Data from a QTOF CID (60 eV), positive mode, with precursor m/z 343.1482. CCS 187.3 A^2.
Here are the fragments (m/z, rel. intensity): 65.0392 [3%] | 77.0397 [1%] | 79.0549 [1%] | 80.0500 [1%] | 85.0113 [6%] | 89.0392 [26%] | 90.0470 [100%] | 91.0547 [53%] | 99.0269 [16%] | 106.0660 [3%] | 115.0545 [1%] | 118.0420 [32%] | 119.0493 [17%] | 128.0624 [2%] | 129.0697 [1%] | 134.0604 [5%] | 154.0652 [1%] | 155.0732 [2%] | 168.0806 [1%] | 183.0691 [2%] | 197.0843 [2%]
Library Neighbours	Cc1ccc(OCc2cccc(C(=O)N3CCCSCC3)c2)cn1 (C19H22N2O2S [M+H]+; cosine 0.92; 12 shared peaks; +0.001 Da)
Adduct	[M+H]+
Formula	C19H22N2O2S
Groups	amide; thioether; benzene ring; pyridine
Smiles	Cc1ccc(OCc2cccc(C(=O)NC3CCSCC3)c2)cn1
Name	3-{[(6-methylpyridin-3-yl)oxy]methyl}-N-(thian-4-yl)benzamide
